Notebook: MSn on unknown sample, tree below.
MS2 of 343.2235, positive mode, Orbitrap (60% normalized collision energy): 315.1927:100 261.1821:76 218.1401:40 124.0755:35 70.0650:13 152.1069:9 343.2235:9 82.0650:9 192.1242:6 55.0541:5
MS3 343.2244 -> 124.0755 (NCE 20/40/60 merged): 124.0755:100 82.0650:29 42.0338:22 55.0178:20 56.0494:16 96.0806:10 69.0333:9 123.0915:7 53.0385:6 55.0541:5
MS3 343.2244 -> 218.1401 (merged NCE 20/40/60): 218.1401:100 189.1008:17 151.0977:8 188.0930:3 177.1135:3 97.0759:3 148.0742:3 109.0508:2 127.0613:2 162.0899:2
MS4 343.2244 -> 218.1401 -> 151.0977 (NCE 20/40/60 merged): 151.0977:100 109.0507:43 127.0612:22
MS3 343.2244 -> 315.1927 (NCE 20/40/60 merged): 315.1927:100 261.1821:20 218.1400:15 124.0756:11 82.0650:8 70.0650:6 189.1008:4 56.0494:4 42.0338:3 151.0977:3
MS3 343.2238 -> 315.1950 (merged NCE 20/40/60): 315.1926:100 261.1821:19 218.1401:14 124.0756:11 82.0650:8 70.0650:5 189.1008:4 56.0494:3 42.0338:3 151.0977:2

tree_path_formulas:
C18H27N6O+ -(C11H17N5)-> C7H10NO+
C18H27N6O+ -(C7H11NO)-> C11H16N5+
C18H27N6O+ -(C2H4)-> C16H23N6O+
C18H27N6O+ -(C2H4)-> C16H23N6O+
Ionized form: [M+H]+
Proposed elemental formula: C18H26N6O
Enter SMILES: CCCc1cc(N2CCN(C(=O)C3CCC3)CC2)nc2nnc(C)n12
Which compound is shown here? 1-CYCLOBUTANECARBONYL-4-{3-METHYL-5-PROPYL-[1,2,4]TRIAZOLO[4,3-A]PYRIMIDIN-7-YL}PIPERAZINE
